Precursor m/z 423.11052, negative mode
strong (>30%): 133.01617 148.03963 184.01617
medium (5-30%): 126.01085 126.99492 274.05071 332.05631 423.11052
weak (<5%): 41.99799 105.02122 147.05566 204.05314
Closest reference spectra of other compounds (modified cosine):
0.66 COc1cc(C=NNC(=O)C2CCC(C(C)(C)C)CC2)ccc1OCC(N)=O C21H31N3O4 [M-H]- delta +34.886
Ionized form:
[M-H]-
Possible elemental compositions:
C12H23ClF2N4O8 (+1.3 ppm), C23H21ClN2O4 (-2.8 ppm), C16H20N6O6S (+3.0 ppm); 121 CHNOPSFCl formulas within 5 ppm
Identify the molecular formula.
C23H21ClN2O4
What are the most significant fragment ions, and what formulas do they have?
332.05631 C16H13ClN2O4-; 184.01617 C8H7ClNO2-; 148.03963 C8H6NO2-; 126.99492 C6H4ClO-; 41.99799 CNO-
Index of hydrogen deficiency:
14
Which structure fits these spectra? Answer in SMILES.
c1(Cl)ccc(OCC(=O)NN=Cc2cccc(OC)c2OCc2ccccc2)cc1
Which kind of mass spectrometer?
Orbitrap ID-X
Which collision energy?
stepped or merged NCE 20/30/60
